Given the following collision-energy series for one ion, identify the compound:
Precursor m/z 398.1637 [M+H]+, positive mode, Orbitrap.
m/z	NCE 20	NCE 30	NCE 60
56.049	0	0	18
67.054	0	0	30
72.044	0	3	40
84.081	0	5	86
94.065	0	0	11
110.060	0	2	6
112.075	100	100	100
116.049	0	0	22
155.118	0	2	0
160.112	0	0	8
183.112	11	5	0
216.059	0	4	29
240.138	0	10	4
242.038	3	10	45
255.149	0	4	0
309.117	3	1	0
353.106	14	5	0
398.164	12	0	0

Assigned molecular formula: C20H23N5O2S. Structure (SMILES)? s1c(Cc2ccc(C#N)cc2)cnc1NC(=O)C1CCN(C(=O)N(C)C)CC1.
